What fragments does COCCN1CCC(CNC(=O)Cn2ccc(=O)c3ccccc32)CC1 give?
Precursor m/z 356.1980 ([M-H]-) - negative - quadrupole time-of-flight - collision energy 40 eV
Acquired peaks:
- 77.0416   53
- 102.0352   77
- 128.0514   257
- 144.0453   146
- 157.0531   389
- 158.0617   999
- 356.1950   45
CCS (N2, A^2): 195.1
